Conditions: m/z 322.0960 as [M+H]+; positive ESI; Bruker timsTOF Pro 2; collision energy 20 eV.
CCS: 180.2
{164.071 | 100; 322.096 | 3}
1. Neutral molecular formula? C15H16ClN3O3
2. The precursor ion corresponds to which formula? C15H17ClN3O3+
3. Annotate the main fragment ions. 164.071 C9H10NO2+
4. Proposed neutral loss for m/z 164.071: C6H7ClN2O
5. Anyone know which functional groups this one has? ester, amide, methoxy, pyridine, aryl chloride
6. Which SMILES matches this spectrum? COC(=O)C(Cc1ccncc1)NC(=O)c1cc(Cl)cn1C
